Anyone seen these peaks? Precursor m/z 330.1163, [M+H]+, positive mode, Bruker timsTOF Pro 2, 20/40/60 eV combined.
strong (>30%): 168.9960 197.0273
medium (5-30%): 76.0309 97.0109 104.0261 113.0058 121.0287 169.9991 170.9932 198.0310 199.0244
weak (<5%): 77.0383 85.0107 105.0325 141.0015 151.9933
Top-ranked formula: C18H19NO3S
Tentative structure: CCS(=O)(=O)c1ccccc1C(=O)Nc1ccc2c(c1)CCC2
Which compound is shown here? N-(2,3-dihydro-1H-inden-5-yl)-2-(ethanesulfonyl)benzamide
